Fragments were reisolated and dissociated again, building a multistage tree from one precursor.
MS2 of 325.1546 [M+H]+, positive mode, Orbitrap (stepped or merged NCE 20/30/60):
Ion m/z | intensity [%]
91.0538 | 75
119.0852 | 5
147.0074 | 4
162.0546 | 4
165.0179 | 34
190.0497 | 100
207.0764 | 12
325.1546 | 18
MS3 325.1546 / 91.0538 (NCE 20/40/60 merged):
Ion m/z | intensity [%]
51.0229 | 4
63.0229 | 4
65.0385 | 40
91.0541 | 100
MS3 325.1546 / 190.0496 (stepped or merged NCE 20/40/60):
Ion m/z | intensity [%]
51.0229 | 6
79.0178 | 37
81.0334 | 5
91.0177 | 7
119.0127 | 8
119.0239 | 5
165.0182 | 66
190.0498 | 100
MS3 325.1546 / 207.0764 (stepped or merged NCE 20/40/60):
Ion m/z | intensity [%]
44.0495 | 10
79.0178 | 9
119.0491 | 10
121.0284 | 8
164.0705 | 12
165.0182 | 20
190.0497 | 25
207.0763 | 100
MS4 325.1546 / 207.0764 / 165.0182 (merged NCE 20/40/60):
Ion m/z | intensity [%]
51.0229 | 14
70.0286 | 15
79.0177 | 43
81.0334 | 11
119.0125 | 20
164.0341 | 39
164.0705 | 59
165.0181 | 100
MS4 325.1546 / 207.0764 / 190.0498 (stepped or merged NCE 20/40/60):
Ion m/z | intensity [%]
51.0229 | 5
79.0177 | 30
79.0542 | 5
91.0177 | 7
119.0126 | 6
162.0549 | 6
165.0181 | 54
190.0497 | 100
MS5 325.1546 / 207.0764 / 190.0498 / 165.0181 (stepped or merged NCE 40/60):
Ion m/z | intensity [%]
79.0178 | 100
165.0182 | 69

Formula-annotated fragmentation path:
C19H21N2O3+, minus C12H14N2O3 gives C7H7+
C19H21N2O3+, minus C9H13N gives C10H8NO3+
C19H21N2O3+, minus C9H10 gives C10H11N2O3+, minus H3N gives C10H8NO3+
1. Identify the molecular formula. C19H20N2O3
2. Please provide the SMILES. CC(CNC(=O)c1ccc2c(c1)C(=O)NCCO2)c1ccccc1
